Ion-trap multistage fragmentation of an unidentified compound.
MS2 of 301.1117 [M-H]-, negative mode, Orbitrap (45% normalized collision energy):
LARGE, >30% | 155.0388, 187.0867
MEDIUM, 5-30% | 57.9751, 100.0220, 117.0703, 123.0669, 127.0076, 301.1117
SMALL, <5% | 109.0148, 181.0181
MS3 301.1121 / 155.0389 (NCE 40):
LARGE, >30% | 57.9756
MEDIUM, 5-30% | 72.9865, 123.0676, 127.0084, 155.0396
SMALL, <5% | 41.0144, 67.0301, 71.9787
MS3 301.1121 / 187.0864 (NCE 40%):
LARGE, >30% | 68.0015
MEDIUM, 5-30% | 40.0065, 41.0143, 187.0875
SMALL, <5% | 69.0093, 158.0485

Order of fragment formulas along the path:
C15H17N4OS-, minus C10H10O gives C5H7N4S-
1. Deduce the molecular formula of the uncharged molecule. C15H18N4OS
2. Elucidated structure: c1cccc(C(CC)C(=O)Nc2nnc3n2CCCS3)c1
